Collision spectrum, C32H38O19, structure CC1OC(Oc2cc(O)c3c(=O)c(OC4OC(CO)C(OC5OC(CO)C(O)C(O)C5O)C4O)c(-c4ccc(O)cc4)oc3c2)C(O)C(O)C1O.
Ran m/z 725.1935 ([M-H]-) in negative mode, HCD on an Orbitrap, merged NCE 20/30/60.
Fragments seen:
169.065 6
185.060 3
187.040 3
189.055 4
213.055 7
227.034 11
229.050 7
243.029 3
255.029 23 C14H7O5-
257.044 8 C14H9O5-
283.024 19 C15H7O6-
284.031 8 C15H8O6-
285.039 100 C15H9O6-
355.153 3
431.097 22 C21H19O10-
579.134 5 C26H27O15-
